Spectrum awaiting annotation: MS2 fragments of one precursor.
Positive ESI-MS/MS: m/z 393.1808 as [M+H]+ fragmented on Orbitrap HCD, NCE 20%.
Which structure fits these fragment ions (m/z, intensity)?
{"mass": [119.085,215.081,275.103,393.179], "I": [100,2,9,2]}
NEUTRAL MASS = 392.1736
PRECURSOR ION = C23H25N2O4+
FRAGMENTS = 275.103 C14H15N2O4+, 119.085 C9H11+
FORMULA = C23H24N2O4
RDBE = 13
GROUPS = ester; benzene ring
SMILES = CCOC(=O)c1nn(-c2ccccc2C)c(=O)cc1OCc1cc(C)ccc1C
